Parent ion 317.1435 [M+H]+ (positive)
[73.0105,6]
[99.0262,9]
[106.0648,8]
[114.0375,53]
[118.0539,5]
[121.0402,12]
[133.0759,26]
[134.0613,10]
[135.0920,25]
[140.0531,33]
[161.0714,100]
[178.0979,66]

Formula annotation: C16H20N4OS
Exercise: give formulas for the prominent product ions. 178.0979 C9H12N3O+; 161.0714 C9H9N2O+; 114.0375 C5H8NS+
SMILES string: Cc1nc(C)c(C(C)NC(=O)c2ccc(NC3CC3)nc2)s1
Identify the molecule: 6-(cyclopropylamino)-N-[1-(2,4-dimethyl-1,3-thiazol-5-yl)ethyl]pyridine-3-carboxamide
Which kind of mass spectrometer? Bruker timsTOF Pro 2
Collision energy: 40 eV
Collision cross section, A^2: 184.8
